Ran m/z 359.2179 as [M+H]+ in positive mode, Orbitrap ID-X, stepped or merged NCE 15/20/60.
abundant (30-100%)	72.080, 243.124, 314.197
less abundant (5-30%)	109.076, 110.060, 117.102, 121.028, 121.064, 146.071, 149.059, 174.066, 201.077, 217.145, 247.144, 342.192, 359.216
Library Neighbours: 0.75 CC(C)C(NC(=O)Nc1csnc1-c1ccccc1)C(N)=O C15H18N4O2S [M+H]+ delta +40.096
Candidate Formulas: C13H27ClN10 (-0.7 ppm), C11H31FN8S2 (+2.5 ppm), C18H26N6O2 (-3.1 ppm), C18H28F6 (+3.1 ppm), C10H28ClFN10O (-3.9 ppm); 22 CHNOPSFCl formulas within 5 ppm
Formula: C18H26N6O2
Fragments: 314.197 C17H24N5O+; 243.124 C13H15N4O+; 72.080 C4H10N+
Smiles: CCCc1c(NC(=O)NC(CCC)C(N)=O)cnn1-c1cc(C)ccn1
Name: (2S)-2-({[1-(4-methylpyridin-2-yl)-5-propyl-1H-pyrazol-4-yl]carbamoyl}amino)pentanamide
